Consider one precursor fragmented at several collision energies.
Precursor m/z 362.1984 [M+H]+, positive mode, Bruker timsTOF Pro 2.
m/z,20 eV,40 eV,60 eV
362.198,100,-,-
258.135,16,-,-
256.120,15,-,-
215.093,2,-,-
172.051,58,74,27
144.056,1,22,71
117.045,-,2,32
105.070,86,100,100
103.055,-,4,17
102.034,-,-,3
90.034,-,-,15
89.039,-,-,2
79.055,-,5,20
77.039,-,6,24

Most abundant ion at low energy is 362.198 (C21H24N5O+); at high energy it is 105.070 (C8H9+).
fragments: 258.135 C13H16N5O+, 256.120 C13H14N5O+, 172.051 C9H6N3O+, 144.056 C8H6N3+, 105.070 C8H9+, 103.055 C8H7+, 90.034 C6H4N+, 79.055 C6H7+
formula: C21H23N5O
smiles: Cc1ccccc1CN1CCN(C(=O)c2ccc(-c3ncn[nH]3)cc2)CC1
